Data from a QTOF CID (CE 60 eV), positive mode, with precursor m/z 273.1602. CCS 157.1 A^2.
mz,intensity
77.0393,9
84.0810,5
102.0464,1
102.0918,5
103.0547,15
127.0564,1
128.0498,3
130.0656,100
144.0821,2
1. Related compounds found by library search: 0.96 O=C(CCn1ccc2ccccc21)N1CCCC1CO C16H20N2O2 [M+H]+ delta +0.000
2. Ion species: [M+H]+
3. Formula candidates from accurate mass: C7H22FN6O2P (+1.2 ppm), C16H20N2O2 (+1.6 ppm), C11H23F3N2S (-1.8 ppm), C13H24ClF3 (+3.9 ppm), C11H21ClN6 (+4.8 ppm); 13 CHNOPSFCl formulas within 10 ppm
4. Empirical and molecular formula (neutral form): C16H20N2O2
5. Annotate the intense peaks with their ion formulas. 130.0656 C9H8N+; 102.0918 C5H12NO+; 84.0810 C5H10N+; 77.0393 C6H5+
6. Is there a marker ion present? 77.0393 = phenyl
7. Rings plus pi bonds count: 8
8. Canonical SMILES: C(O)C1CCCN1C(=O)CCc1ccc2[nH]ccc2c1
